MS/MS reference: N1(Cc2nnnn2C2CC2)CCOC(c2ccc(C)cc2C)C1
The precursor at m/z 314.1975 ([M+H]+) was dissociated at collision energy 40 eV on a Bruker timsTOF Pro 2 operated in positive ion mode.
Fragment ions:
Big peaks (>30%): 119.0860 [C9H11+] / 131.0863 [C10H11+] / 133.1017 [C10H13+] / 204.1390 [C13H18NO+]
Mid-size peaks (5-30%): 91.0546 [C7H7+] / 105.0704 [C8H9+] / 130.0776 [C10H10+] / 142.0783 [C11H10+] / 144.0822 [C10H10N+] / 145.0886 [C10H11N+] / 145.1017 [C11H13+] / 146.0983 [C10H12N+] / 157.1013 [C12H13+] / 158.0975 [C11H12N+] / 159.1044 [C11H13N+] / 174.1282 [C12H16N+] / 188.1075 [C12H14NO+] / 189.1154 / 202.1232 [C13H16NO+]
Collision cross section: 180.2
